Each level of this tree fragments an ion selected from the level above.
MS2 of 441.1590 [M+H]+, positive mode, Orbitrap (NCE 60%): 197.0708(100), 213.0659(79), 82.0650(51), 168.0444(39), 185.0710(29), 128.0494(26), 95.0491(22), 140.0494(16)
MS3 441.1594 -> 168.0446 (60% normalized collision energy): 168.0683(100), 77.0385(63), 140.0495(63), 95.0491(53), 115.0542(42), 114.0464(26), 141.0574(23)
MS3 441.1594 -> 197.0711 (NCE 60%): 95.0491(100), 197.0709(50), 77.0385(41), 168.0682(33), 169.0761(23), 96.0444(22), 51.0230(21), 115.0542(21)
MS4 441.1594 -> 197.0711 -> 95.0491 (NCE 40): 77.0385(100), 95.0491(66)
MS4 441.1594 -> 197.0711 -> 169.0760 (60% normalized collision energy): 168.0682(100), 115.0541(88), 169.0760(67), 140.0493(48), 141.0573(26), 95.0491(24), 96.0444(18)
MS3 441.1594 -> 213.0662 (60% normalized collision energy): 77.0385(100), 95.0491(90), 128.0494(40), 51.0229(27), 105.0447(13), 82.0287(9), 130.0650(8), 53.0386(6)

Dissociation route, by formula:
C22H25N4O4S+ -(C10H16N2O3S)-> C12H9N2O+ -(C6H2N2)-> C6H7O+
C22H25N4O4S+ -(C10H16N2O3S)-> C12H9N2O+ -(CO)-> C11H9N2+
{"formula": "C22H24N4O4S", "smiles": "C1CCCN(C2CCN(S(=O)(=O)c3cnc4onc(-c5ccccc5)c4c3)CC2)C1=O"}
